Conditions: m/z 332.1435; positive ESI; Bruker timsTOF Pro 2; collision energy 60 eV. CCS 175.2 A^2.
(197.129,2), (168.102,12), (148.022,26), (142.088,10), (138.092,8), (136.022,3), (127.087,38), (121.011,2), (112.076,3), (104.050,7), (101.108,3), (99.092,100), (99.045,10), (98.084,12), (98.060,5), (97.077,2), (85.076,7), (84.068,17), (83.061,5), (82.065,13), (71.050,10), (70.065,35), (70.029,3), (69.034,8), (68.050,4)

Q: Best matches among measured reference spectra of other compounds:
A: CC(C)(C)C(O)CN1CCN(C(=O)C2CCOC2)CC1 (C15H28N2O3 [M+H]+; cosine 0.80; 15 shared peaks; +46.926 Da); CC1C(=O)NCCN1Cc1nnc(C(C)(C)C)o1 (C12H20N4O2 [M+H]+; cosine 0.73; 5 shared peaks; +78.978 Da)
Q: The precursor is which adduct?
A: [M+H]+
Q: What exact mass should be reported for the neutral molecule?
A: 331.1354
Q: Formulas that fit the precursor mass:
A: C17H21N3O2S (+2.3 ppm), C14H19F6NO (-2.6 ppm), C9H26ClN7S2 (-5.3 ppm), C14H19F2N3O4 (+5.6 ppm); 55 CHNOPSFCl formulas within 10 ppm
Q: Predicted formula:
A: C17H21N3O2S
Q: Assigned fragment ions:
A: 168.102 C9H14NO2+; 148.022 C8H6NS+; 127.087 C6H11N2O+; 99.092 C5H11N2+; 98.084 C5H10N2+; 84.068 C4H8N2+; 82.065 C5H8N+; 70.065 C4H8N+
Q: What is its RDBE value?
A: 9
Q: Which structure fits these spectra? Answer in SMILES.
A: O=C(C1CCOC1)N1CCN(Cc2nc3ccccc3s2)CC1
